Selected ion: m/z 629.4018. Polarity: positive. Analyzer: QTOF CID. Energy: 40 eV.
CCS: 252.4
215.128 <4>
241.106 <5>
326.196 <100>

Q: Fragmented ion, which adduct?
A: [2M+Na]+
Q: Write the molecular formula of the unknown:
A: C16H25N5O
Q: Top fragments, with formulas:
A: 326.196 C16H25N5NaO+; 241.106 C11H14N4NaO+; 215.128 C10H16N4Na+
Q: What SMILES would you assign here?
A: N(Cc1cc(C)nc(N2CCCC2)n1)C(=O)NC1CC1(C)C
